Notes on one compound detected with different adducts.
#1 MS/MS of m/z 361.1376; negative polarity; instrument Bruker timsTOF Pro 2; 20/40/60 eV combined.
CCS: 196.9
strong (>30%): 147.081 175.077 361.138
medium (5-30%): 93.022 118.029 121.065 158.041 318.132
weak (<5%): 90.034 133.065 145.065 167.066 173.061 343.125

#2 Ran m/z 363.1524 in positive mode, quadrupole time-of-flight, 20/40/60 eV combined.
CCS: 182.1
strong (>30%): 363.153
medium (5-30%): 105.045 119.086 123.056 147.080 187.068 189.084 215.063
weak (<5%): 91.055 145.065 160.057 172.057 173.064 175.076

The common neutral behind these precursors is 362.1449 from 361.1376 as [M-H]-, 362.1451 from 363.1524 as [M+H]+.
{"formula": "C19H20F2N2O3", "fragments": "from the [M-H]- precursor, 175.077 C11H11O2-; 147.081 C10H11O-; 121.065 C8H9O-; 118.029 C7H4NO-; 93.022 C5H3NO-", "smiles": "Cc1cc2c(cc1C)OC(C(=O)NCc1ccnc(OCC(F)F)c1)C2"}
